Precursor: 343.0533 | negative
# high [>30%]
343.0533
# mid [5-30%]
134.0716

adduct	[M-H]-
formula	C15H13ClN6S
precursor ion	C15H12ClN6S-
smiles	CC(C)c1cc(-c2nnc3sc(-c4ccccc4Cl)nn23)n[nH]1
instrument	Orbitrap ID-X
collision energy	NCE 20
